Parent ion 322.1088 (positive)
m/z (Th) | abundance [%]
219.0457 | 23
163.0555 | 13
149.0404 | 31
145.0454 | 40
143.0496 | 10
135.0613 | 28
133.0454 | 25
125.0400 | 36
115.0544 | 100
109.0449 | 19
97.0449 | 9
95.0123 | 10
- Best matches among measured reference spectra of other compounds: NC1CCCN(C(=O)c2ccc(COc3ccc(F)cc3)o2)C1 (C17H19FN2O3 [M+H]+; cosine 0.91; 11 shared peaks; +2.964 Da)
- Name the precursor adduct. [M+H]+
- Which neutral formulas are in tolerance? C16H16FNO5 (+0.8 ppm), C12H21ClN3O3P (+1.9 ppm), C9H19ClF3N5S (+4.2 ppm), C9H21F2N3O3S2 (+7.1 ppm); 59 CHNOPSFCl formulas within 10 ppm
- Molecular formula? C16H16FNO5
- Product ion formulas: 219.0457 C12H8FO3+, 163.0555 C10H8FO+, 145.0454 C10H6F+, 143.0496 C10H7O+, 125.0400 C7H6FO+, 109.0449 C7H6F+, 97.0449 C6H6F+, 95.0123 C5H3O2+
- SMILES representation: CC(CC(=O)O)NC(=O)c1ccc(COc2ccc(F)cc2)o1
- Instrument: Bruker timsTOF Pro 2
- CE: 60 eV
- CCS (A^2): 174.5
